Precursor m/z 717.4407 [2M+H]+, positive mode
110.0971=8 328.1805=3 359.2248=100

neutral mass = 358.2169
formula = C20H27FN4O
smiles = C1CC(CN(C)C(=O)Cc2cccc(F)c2)C(c2cncn2C)N(C)C1
instrument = Bruker timsTOF Pro 2
collision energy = 40 eV
ccs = 264.5
